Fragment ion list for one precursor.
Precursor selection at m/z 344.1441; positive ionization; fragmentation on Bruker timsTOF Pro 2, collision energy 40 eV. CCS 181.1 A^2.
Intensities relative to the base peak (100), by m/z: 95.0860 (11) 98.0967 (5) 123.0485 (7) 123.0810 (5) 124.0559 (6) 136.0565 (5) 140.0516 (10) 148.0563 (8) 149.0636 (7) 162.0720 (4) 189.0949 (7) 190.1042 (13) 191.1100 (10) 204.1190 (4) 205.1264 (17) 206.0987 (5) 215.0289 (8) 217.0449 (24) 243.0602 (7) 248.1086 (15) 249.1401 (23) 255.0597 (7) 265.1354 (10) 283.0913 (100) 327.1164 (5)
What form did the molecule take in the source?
[M+H]+
Predicted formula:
C15H22FN3O3S
Annotated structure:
CNS(=O)(=O)c1ccc(N2CCCC(CC(N)=O)CC2)c(F)c1
